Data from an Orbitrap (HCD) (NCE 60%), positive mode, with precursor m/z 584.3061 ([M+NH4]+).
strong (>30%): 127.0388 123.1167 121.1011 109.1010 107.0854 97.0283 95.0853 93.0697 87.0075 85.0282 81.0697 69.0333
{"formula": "C29H42O11", "class": "Prenol lipids / Terpene glycosides", "smiles": "C=C1CCC2C(C)(COC3OC(COC(=O)CC(=O)O)C(O)C(O)C3O)CCCC2(C)C1CCC1=CCOC1=O"}
